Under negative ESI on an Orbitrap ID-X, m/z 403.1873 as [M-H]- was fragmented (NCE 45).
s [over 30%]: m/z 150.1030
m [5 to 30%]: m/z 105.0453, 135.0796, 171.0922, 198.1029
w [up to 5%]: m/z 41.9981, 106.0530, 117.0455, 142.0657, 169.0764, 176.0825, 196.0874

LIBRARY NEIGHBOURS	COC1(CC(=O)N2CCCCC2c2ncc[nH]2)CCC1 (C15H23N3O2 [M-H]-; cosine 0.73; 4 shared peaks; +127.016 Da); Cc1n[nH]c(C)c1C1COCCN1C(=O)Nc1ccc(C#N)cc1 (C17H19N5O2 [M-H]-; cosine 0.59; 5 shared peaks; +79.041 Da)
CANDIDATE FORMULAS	C20H34FO3PS (-1.1 ppm), C18H32ClF3O4 (+1.1 ppm), C30H25F (+1.4 ppm), C22H24N6O2 (-3.7 ppm); 55 CHNOPSFCl formulas within 5 ppm
FORMULA	C22H24N6O2
FRAGMENTS	198.1029 C12H12N3-; 171.0922 C11H11N2-; 150.1030 C8H12N3-; 135.0796 C7H9N3-; 105.0453 C6H5N2-
SMILES	Cn1nc2c(c1NC(=O)C(=O)N1CCc3c(cnn3-c3ccccc3)C1)CCCC2
